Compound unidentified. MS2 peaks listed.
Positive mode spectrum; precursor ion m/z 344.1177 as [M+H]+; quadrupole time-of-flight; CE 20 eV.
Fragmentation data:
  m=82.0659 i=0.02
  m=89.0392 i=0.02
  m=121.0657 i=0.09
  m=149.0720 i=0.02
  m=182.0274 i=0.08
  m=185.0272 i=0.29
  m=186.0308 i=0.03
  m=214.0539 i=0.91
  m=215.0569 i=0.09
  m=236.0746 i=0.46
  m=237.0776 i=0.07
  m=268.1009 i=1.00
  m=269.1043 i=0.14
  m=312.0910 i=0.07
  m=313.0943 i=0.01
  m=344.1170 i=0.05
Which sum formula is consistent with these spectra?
C15H21NO6S
Predicted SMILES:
COCc1cccc(S(=O)(=O)N2CCC(OCC(=O)O)CC2)c1
